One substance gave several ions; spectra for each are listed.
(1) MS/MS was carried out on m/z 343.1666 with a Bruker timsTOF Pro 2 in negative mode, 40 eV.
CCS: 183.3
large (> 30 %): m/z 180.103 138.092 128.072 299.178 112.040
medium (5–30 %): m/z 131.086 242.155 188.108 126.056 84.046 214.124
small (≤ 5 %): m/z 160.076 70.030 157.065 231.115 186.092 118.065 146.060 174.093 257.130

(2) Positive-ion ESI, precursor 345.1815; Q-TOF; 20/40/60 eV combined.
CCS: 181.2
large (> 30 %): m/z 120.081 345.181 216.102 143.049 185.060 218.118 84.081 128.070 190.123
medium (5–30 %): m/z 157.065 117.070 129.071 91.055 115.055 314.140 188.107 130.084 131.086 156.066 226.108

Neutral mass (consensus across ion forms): 344.1739 from 343.1666 as [M-H]-; 344.1742 from 345.1815 as [M+H]+
Proposed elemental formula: C19H24N2O4. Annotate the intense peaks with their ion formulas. from the [M+H]+ precursor, 218.118 C13H16NO2+, 216.102 C13H14NO2+, 185.060 C12H9O2+, 143.049 C10H7O+, 120.081 C8H10N+. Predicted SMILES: CN1C(=O)CCC(C(=O)N2CCCC(C(=O)O)C2)C1c1ccccc1.
